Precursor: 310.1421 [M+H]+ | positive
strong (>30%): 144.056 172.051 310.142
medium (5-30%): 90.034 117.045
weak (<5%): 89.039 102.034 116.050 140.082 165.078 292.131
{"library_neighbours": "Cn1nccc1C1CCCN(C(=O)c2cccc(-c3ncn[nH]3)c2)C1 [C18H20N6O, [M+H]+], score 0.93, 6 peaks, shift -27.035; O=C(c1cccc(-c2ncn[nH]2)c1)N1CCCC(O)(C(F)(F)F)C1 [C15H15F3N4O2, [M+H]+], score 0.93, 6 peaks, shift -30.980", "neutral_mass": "309.1338", "candidate_formulas": "C12H24NO6P (+2.3 ppm), C15H15N7O (+3.3 ppm), C20H17F2N (+6.2 ppm), C13H25FNO2PS (+6.7 ppm); 34 CHNOPSFCl formulas within 10 ppm", "formula": "C15H15N7O", "smiles": "O=C(Nc1nnc2n1CCCC2)c1cccc(-c2ncn[nH]2)c1", "instrument": "Bruker timsTOF Pro 2", "collision_energy": "stepped 20/40/60 eV", "ccs": "175.9"}
